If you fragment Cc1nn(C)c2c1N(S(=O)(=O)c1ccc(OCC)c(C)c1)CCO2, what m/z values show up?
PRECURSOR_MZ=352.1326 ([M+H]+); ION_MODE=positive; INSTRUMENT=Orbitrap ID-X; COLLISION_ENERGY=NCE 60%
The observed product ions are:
strong (>30%): 55.0414 58.0285 [C2H4NO+] 54.0336
medium (5-30%): 112.0630 [C5H8N2O+] 152.0818 [C7H10N3O+] 59.0363 [C2H5NO+] 67.0414
weak (<5%): 68.0492
